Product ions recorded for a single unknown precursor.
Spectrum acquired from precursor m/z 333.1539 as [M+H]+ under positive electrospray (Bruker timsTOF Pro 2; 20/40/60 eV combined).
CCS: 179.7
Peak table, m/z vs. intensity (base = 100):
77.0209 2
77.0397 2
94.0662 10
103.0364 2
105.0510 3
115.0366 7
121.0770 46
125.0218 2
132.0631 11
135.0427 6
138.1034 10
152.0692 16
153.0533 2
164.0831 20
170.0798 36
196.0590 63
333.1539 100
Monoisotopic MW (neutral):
332.1460
Deduce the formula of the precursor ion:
C14H20F3N4O2+
Fragment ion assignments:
196.0590 C7H9F3NO2+; 170.0798 C6H11F3NO+; 152.0692 C6H9F3N+
Give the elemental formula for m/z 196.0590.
C7H9F3NO2+
The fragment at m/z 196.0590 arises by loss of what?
C7H11N3
What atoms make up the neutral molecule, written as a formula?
C14H19F3N4O2
RDBE:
6
Anyone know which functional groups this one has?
alcohol; urea; piperidine; pyrazole; trifluoromethyl
SMILES:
FC(F)(F)C1(O)CCN(C(=O)NC2CCc3[nH]ncc3C2)CC1
